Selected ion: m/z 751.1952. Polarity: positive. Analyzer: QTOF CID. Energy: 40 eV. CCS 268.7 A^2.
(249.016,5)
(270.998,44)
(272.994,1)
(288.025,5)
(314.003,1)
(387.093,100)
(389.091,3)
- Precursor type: [2M+Na]+
- So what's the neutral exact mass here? 364.1028
- So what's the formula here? C16H20N4O2S2
